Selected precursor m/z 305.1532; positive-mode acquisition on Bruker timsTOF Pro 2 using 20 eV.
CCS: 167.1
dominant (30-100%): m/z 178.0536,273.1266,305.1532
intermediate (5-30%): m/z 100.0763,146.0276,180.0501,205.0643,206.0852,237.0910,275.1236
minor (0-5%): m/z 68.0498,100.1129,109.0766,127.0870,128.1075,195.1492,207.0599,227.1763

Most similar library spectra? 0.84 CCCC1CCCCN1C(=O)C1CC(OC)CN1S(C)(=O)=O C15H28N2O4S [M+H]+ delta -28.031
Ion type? [M+H]+
Formulas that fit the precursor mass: C13H24N2O4S (+0.8 ppm), C18H21FO3 (-5.1 ppm), C14H25O5P (+6.5 ppm), C17H16N6 (+7.5 ppm), C11H23F3N2O2S (+8.8 ppm); 30 CHNOPSFCl formulas within 10 ppm
What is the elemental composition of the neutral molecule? C13H24N2O4S
Ion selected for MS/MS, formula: C13H25N2O4S+
How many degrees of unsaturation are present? 3
Connectivity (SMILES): COC1CC(C(=O)N(C)CC2CCC2)N(S(C)(=O)=O)C1
